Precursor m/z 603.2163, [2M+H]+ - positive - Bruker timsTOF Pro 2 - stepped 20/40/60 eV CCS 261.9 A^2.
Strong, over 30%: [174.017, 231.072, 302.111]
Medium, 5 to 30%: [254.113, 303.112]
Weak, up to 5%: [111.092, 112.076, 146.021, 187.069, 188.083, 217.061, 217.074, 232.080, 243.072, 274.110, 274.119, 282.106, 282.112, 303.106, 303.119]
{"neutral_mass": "301.1038", "formula": "C13H14F3N3O2", "fragments": "302.111 C13H15F3N3O2+; 111.092 C6H11N2+", "smiles": "n1cccc(C(=O)N2CCN(C)C(=O)C2C)c1C(F)(F)F"}
